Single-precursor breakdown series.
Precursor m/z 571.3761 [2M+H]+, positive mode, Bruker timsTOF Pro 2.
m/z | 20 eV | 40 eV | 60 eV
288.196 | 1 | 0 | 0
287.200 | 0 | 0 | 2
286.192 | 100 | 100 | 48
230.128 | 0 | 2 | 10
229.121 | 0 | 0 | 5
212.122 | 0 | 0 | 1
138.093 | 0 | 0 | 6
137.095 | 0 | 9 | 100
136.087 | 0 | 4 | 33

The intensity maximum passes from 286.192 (C17H24N3O+) at low energy to 137.095 (C9H13O+) at high energy.
{"formula": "C17H23N3O", "smiles": "CC(C)(C)c1ccc(OCc2nnc3n2CCCC3)cc1"}
